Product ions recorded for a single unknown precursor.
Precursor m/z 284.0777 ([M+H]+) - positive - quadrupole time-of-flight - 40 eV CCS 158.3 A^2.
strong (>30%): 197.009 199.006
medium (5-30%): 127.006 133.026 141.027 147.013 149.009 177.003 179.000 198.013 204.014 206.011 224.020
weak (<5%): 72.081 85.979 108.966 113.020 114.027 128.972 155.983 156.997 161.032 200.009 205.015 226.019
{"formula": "C10H13ClF3N3O", "smiles": "CCCNC(=O)Cn1nc(C(F)(F)F)c(Cl)c1C"}
